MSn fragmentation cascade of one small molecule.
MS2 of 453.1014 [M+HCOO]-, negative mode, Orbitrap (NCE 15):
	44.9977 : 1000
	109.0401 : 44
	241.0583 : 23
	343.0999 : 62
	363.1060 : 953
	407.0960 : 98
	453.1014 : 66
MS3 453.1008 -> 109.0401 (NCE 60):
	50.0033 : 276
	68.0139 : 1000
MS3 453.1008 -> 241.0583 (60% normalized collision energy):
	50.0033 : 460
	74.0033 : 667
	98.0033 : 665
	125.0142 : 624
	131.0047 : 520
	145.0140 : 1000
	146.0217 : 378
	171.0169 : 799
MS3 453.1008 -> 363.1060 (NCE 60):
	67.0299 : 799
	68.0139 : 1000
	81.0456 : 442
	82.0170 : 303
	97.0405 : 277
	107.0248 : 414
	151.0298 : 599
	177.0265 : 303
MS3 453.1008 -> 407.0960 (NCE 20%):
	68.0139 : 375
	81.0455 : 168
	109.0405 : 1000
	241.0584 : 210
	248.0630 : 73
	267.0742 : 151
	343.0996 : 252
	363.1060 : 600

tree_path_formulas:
C19H16F3N4O6- -(C14H11F3N2O5)-> C5H5N2O-
C19H16F3N4O6- -(C2H2O4)-> C17H14F3N4O2-
C19H16F3N4O6- -(CH2O2)-> C18H14F3N4O4-
Predicted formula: C18H15F3N4O4. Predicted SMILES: O=C1C=CN(c2c(F)cc(N3CC(CNc4ccon4)OC3=O)c(F)c2F)CC1. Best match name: Contezolid.
